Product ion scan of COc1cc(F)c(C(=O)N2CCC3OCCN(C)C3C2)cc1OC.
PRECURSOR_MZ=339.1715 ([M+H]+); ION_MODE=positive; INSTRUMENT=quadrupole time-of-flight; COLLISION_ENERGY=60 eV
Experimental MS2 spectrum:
77.0399	20
79.0556	4
83.0302	5
84.0381	20
94.0219	3	C6H3F+
95.0301	11	C6H4F+
97.0457	15	C6H6F+
110.0171	5	C6H3FO+
111.0244	3	C6H4FO+
112.0326	35	C6H5FO+
123.0246	3	C7H4FO+
125.0037	4
125.0405	4	C7H6FO+
127.0564	10	C7H8FO+
138.0118	5	C7H3FO2+
139.0198	37	C7H4FO2+
140.0275	71	C7H5FO2+
153.0355	6	C8H6FO2+
155.0509	23	C8H8FO2+
183.0459	100	C9H8FO3+
